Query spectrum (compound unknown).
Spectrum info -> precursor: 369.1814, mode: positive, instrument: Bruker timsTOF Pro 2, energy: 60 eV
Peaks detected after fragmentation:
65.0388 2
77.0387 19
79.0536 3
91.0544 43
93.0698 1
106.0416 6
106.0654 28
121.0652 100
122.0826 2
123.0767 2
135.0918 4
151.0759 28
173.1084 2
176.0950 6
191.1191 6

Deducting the [M+H]+ adduct from the precursor gives 369.1814 - 1.0073 = 368.1741 Da.
71 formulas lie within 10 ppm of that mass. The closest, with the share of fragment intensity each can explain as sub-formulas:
C21H24N2O4 +1.4 ppm, 98%
C18H25FN2O5 -1.7 ppm, 98%
C15H25N6O3P +4.2 ppm, 98%
Rather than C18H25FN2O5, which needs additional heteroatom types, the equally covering C21H24N2O4 is selected (+1.4 ppm, RDBE 11).
Breaking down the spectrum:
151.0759 C9H11O2+, loss of C12H14N2O2
121.0652 C8H9O+, loss of C13H16N2O3; methoxybenzyl
106.0654 C7H8N+, loss of C14H17NO4
91.0544 C7H7+, loss of C14H18N2O4; benzyl/tropylium
77.0387 C6H5+, loss of C15H20N2O4; phenyl
Annotation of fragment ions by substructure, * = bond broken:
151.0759 *Cc1ccc(OC)cc1OC
106.0654 *Nc1ccc(*)c(C)c1
91.0544 *c1ccc(*)c(C)c1
Name: 2-(2,4-dimethoxyphenyl)-N-[3-methyl-4-(2-oxopyrrolidin-1-yl)phenyl]acetamide; Formula: C21H24N2O4; SMILES: COc1ccc(CC(=O)Nc2ccc(N3CCCC3=O)c(C)c2)c(OC)c1
